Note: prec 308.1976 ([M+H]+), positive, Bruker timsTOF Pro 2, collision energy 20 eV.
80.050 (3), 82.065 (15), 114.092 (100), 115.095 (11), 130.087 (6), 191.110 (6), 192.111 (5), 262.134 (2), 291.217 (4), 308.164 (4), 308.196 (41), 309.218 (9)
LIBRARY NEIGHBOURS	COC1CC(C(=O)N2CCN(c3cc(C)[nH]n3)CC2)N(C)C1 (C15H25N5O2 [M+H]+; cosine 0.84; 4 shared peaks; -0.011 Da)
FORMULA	C16H25N3O3
FRAGMENTS	130.087 C6H12NO2+, 114.092 C6H12NO+, 82.065 C5H8N+, 80.050 C5H6N+
NAME	4-(2-methylfuran-3-carbonyl)-2-[(4-methylpiperazin-1-yl)methyl]morpholine
SMILES	Cc1occc1C(=O)N1CCOC(CN2CCN(C)CC2)C1
